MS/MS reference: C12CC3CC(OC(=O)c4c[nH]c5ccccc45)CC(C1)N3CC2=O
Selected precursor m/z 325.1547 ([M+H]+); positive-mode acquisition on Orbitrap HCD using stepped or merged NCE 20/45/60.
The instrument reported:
68.049 50
79.054 40
96.044 170
97.052 84
107.085 26
136.112 43
144.044 82
164.107 999
182.118 27
325.155 689
